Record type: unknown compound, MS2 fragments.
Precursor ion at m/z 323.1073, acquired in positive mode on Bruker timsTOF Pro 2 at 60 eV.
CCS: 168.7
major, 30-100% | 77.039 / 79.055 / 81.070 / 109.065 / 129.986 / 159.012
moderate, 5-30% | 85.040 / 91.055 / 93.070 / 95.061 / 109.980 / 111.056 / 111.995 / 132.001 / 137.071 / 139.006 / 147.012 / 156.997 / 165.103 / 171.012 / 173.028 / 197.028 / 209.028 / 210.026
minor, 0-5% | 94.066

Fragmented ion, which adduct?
[M+H]+
Exact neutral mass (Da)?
322.0997
Formula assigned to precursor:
C15H17ClFN4O+
Interpreted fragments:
159.012 C6H5ClFN2+, 129.986 C5H2ClFN+, 81.070 C6H9+
What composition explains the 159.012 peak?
C6H5ClFN2+
What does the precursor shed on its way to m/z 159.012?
C9H12N2O
Chemical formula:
C15H16ClFN4O
RDBE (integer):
9
Predicted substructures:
aniline nitrogen, pyridine, pyrrolidine, aryl fluoride, aryl chloride
Proposed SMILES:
Cc1nnc(C23CCCC2CN(c2ncc(Cl)cc2F)C3)o1
